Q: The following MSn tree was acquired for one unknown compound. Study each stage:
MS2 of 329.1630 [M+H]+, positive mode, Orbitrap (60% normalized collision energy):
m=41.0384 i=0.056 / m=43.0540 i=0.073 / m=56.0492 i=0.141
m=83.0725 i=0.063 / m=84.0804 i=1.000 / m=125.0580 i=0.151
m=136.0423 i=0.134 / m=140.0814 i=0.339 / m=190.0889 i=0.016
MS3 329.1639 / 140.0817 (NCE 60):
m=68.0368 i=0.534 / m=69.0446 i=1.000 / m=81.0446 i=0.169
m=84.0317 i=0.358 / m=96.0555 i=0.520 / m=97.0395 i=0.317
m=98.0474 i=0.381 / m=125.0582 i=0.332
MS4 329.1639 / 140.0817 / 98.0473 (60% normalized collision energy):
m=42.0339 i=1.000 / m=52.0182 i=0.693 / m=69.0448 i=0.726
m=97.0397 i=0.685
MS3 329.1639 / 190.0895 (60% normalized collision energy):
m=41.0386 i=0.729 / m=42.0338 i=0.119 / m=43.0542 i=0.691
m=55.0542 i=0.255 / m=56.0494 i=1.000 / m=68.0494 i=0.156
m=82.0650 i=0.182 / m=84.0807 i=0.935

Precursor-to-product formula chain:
C14H25N4O3S+, minus C8H15NO2S gives C6H10N3O+, minus C2H4N gives C4H6N2O+
C14H25N4O3S+, minus C6H9N3O gives C8H16NO2S+
formula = C14H24N4O3S
smiles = CCCS(=O)(=O)N1CCCC(Oc2nccnc2N(C)C)C1
